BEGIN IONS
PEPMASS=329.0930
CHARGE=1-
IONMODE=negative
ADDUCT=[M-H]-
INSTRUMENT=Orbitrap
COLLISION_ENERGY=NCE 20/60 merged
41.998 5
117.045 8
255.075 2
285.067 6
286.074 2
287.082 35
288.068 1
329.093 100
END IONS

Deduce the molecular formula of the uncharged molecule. C20H14N2O3. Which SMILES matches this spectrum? CC(=O)Nc1ccc2c(c1)C(=O)N(c1ccc3ccccc3c1)C2=O.
